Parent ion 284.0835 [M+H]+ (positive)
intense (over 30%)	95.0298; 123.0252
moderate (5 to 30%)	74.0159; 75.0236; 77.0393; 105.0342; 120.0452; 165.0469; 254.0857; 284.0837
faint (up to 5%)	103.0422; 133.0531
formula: C15H10FN3O2
fragments: 123.0252 C7H4FO+, 103.0422 C7H5N+, 95.0298 C6H4F+
smiles: O=C(Nc1nonc1-c1ccccc1)c1cccc(F)c1
instrument: Bruker timsTOF Pro 2
collision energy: 20/40/60 eV combined
ccs: 160.0
